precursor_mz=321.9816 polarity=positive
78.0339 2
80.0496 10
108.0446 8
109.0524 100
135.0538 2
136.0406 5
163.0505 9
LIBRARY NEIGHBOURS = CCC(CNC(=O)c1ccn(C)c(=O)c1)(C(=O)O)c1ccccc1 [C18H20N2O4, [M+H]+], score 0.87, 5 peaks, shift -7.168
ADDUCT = [M+H]+
NEUTRAL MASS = 320.9749
FORMULA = C12H8BrN3O3
FRAGMENTS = 109.0524 C6H7NO+, 108.0446 C6H6NO+, 80.0496 C5H6N+
RDBE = 10
SMILES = Cn1ccc(-c2nc(-c3ccc(Br)o3)no2)cc1=O
INSTRUMENT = Bruker timsTOF Pro 2
COLLISION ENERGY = 40 eV
CCS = 167.5
